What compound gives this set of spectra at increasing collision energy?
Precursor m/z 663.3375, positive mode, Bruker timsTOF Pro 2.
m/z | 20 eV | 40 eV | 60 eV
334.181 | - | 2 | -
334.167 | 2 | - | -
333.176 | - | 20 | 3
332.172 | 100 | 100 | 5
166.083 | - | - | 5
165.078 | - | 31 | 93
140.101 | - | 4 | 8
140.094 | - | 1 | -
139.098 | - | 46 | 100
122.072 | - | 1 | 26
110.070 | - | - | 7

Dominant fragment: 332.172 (C16H22N5O3+) at low energy, 139.098 (C6H11N4+) at high energy.
1. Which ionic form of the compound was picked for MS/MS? [2M+H]+
2. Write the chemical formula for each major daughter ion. 332.172 C16H22N5O3+; 165.078 C7H9N4O+; 139.098 C6H11N4+; 122.072 C6H8N3+
3. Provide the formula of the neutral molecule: C16H21N5O3
4. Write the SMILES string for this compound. O=C(NCc1nnc2n1CCC2)NCC(O)COc1ccccc1
